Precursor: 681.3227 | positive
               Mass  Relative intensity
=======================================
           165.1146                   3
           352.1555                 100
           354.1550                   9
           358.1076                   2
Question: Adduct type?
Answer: [2M+Na]+
Question: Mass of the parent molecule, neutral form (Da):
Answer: 329.1661
Question: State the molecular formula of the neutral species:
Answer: C16H27NO4S
Question: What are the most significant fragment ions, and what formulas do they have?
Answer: 352.1555 C16H27NNaO4S+
Question: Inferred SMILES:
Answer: CC1(CS(=O)(=O)N2CCC3(C(=O)O)CCCC23)CCCCC1
Question: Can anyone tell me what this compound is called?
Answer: rac-(3aR,6aS)-1-[(1-methylcyclohexyl)methanesulfonyl]-octahydrocyclopenta[b]pyrrole-3a-carboxylic acid
Question: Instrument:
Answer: Bruker timsTOF Pro 2
Question: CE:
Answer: 40 eV
Question: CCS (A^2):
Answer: 258.8
